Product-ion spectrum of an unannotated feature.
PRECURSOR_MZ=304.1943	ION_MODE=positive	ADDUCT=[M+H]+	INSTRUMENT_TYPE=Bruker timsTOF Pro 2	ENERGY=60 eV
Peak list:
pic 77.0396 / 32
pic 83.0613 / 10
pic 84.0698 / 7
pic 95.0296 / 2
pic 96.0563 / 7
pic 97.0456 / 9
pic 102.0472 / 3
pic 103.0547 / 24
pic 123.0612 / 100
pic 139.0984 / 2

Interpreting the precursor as [M+H]+ gives M = 304.1943 - 1.0073, i.e. 303.1870 Da.
Mass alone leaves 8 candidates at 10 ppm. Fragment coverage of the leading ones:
C13H23F2N5O -0.1 ppm, 88%
C16H22FN5 +3.6 ppm, 100%
C10H24F3N5O2 -3.9 ppm, 75%
C13H26FN5S -7.5 ppm, 88%
C11H25N7OS +9.5 ppm, 30%
Fragment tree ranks C16H22FN5 first (+3.6 ppm, RDBE 8).
Observed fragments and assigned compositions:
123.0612 C8H8F+, loss of C8H15N5
103.0547 C8H7+, loss of C8H16FN5
97.0456 C6H6F+, loss of C10H17N5
96.0563 C4H6N3+, loss of C12H17FN2
84.0698 C4H8N2+, loss of C12H15FN3
83.0613 C4H7N2+, loss of C12H16FN3
77.0396 C6H5+, loss of C10H18FN5; phenyl
Rough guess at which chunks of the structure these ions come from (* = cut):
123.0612 *Cc1ccc(F)c(C)c1
103.0547 *Cc1ccc(*)c(C)c1
97.0456 *c1ccc(F)c(*)c1
96.0563 *Cc1n[nH]c(C)n1
Conclusion: 1-[(4-fluoro-3-methylphenyl)methyl]-4-[(5-methyl-1H-1,2,4-triazol-3-yl)methyl]piperazine, C16H22FN5, Cc1nc(CN2CCN(Cc3ccc(F)c(C)c3)CC2)n[nH]1.
